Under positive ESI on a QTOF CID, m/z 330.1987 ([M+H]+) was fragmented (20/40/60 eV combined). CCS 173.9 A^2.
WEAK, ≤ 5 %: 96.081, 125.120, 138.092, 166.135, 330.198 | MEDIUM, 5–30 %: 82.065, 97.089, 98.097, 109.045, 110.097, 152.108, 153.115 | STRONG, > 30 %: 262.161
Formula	C19H24FN3O
Fragments	262.161 C16H21FNO+, 153.115 C9H15NO+, 152.108 C9H14NO+, 110.097 C7H12N+, 109.045 C7H6F+, 98.097 C6H12N+, 97.089 C6H11N+, 82.065 C5H8N+
Smiles	CC(Cc1cccc(F)c1)C(=O)N1CCCCC1Cn1cccn1
